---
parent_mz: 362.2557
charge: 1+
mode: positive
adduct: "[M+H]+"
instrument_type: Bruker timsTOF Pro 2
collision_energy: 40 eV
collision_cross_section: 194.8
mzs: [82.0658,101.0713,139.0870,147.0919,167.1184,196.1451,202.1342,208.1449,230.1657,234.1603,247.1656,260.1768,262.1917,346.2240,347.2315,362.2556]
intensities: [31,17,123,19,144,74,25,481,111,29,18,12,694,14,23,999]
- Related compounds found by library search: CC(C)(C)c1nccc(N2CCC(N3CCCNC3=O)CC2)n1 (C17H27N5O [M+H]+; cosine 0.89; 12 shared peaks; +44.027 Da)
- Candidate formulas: C19H31N5O2 (+1.8 ppm), C17H36N3O3P (-2.8 ppm), C14H32ClN9 (+4.2 ppm), C14H31F4N5O (+5.4 ppm), C16H32F5N3 (-8.9 ppm); 14 CHNOPSFCl formulas within 10 ppm
- Which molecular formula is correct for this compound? C19H31N5O2
- Which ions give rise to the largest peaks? 262.1917 C15H24N3O+; 230.1657 C14H20N3+; 208.1449 C11H18N3O+; 196.1451 C10H18N3O+; 167.1184 C9H15N2O+; 139.0870 C7H11N2O+; 82.0658 C5H8N+
- Please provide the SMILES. COCc1cc(N2CCC(N3CCCNC3=O)CC2)nc(C(C)(C)C)n1
